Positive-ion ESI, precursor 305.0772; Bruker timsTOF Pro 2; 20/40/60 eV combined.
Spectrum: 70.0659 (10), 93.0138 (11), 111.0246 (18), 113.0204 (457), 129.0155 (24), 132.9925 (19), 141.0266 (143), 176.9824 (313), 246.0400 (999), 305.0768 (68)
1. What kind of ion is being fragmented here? [M+H]+
2. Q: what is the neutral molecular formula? C12H14F2N2O3S
3. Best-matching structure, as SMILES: CNC(=O)C1CCCN1S(=O)(=O)c1cccc(F)c1F
